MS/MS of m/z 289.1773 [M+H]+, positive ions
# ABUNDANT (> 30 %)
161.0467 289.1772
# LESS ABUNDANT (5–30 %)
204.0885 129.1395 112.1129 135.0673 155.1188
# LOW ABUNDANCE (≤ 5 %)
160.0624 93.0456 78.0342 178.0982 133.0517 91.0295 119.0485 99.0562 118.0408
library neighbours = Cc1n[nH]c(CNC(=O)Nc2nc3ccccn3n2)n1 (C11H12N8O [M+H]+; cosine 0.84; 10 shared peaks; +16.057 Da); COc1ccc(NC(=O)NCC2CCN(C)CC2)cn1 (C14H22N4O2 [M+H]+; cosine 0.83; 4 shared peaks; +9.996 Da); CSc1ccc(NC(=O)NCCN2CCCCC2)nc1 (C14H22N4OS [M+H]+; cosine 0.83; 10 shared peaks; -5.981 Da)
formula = C14H20N6O
fragments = 204.0885 C9H10N5O+; 161.0467 C7H5N4O+; 160.0624 C7H6N5+; 155.1188 C8H15N2O+; 135.0673 C6H7N4+; 129.1395 C7H17N2+; 112.1129 C7H14N+
smiles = O=C(NCCN1CCCCC1)Nc1nc2ccccn2n1
instrument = Bruker timsTOF Pro 2
collision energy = 20/40/60 eV combined
ccs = 168.9
